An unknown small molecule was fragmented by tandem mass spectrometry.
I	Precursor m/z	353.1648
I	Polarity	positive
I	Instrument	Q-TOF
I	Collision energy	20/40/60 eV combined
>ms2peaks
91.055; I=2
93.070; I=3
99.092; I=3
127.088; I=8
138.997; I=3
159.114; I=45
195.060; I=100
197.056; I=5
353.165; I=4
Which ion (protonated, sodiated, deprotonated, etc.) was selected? [M+H]+. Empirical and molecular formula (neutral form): C16H24N4O3S. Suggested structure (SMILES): COC(=O)N1CCCN(C(=O)Nc2nc3c(s2)CCCCC3)CC1. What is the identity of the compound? methyl 4-({4H,5H,6H,7H,8H-cyclohepta[d][1,3]thiazol-2-yl}carbamoyl)-1,4-diazepane-1-carboxylate.
